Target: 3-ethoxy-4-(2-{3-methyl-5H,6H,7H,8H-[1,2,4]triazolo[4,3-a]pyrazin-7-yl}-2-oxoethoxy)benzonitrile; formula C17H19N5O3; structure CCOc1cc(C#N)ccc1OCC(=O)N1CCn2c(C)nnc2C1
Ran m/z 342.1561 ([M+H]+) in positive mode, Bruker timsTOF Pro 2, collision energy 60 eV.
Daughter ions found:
low, ≤ 5 %: 165.077	120.056
mid, 5–30 %: 97.064	96.056	84.056
high, > 30 %: 137.083	110.072
